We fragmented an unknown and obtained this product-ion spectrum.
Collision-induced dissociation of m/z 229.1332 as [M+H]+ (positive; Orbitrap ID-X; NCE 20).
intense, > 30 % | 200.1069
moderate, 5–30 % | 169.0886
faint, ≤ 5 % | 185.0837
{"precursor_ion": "C14H17N2O+", "fragments": "200.1069 C13H14NO+, 169.0886 C12H11N+", "formula": "C14H16N2O", "rdbe": "8", "smiles": "COc1ccc2[nH]cc(C3=CCNCC3)c2c1"}
